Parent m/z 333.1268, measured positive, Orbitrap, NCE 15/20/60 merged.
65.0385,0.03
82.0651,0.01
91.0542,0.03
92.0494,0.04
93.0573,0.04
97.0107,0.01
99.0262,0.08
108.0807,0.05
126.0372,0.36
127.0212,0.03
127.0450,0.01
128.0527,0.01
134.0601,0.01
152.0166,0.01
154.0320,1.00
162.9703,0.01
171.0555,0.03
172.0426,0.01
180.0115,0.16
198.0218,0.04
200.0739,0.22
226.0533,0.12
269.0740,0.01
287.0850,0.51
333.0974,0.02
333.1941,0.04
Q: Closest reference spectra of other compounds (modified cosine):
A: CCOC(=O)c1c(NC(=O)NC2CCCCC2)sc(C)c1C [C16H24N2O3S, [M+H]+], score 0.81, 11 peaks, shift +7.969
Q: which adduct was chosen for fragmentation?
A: [M+H]+
Q: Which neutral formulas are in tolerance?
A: C17H20N2O3S (+0.2 ppm), C15H22F2N2S2 (+0.8 ppm), C14H24ClF3OS (+2.0 ppm), C12H23F3N2OS2 (-2.6 ppm), C17H18ClFN4 (-2.6 ppm); 38 CHNOPSFCl formulas within 5 ppm
Q: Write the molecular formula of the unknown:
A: C17H20N2O3S
Q: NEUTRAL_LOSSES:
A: C2H6O (ethanol) to 287.0850
Q: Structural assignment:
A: CCOC(=O)c1c(NC(=O)Nc2ccccc2C)sc(C)c1C
Q: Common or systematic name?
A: ethyl 4,5-dimethyl-2-[(2-toluidinocarbonyl)amino]-3-thiophenecarboxylate
